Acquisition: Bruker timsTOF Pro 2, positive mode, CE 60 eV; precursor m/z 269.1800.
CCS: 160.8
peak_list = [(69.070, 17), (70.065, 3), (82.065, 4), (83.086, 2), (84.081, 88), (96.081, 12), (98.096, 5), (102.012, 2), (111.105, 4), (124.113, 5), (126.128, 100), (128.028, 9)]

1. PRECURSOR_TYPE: [M+H]+
2. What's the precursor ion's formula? C13H25N4S+
3. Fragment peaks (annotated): 126.128 C8H16N+, 84.081 C5H10N+, 69.070 C5H9+
4. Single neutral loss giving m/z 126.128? C5H9N3S
5. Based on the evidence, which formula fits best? C13H24N4S
6. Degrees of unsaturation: 4
7. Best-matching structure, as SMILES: CC1CCN(CCSc2nncn2C(C)C)CC1
8. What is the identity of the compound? 4-methyl-1-(2-{[4-(propan-2-yl)-4H-1,2,4-triazol-3-yl]sulfanyl}ethyl)piperidine
